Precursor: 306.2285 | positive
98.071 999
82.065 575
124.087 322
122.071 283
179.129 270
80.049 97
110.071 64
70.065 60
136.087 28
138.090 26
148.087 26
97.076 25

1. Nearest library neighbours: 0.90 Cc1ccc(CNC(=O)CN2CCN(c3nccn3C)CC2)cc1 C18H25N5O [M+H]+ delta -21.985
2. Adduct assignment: [M+H]+
3. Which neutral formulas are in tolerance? C16H35NS2 (+0.4 ppm), C16H27N5O (-1.1 ppm), C15H31NO5 (+3.3 ppm), C13H28FN5O2 (-4.8 ppm)
4. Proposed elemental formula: C16H27N5O
5. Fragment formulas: 124.087 C6H10N3+; 98.071 C4H8N3+; 82.065 C5H8N+
6. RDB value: 6
7. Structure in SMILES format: Cn1ccnc1N1CCN(CC(=O)NC2CCCCC2)CC1
8. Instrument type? Orbitrap ID-X
9. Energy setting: 60% (normalized)
